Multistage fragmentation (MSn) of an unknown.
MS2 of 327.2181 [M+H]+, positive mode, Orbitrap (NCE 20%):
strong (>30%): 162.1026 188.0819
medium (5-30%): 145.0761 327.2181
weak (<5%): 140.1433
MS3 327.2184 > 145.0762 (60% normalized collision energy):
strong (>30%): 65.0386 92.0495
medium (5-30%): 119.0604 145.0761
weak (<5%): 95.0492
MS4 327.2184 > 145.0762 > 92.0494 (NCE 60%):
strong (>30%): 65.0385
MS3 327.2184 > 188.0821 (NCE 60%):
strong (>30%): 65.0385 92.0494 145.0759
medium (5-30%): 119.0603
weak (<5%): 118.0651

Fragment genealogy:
C19H27N4O+ -(C10H18N2O)-> C9H9N2+ -(C3H3N)-> C6H6N+
C19H27N4O+ -(C9H17N)-> C10H10N3O+
1. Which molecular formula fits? C19H26N4O
2. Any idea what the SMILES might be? CC(NC(=O)NC1CCC2CCCC2C1)c1nc2ccccc2[nH]1
